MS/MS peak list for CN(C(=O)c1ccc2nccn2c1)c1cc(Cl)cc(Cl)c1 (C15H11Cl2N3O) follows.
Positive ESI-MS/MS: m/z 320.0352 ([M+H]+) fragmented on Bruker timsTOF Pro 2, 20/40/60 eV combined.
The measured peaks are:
**intense, 30-100%** 117.0451,118.0528,320.0363
**moderate, 5-30%** 147.0555
**faint, 0-5%** 78.0344,92.0374,144.0560
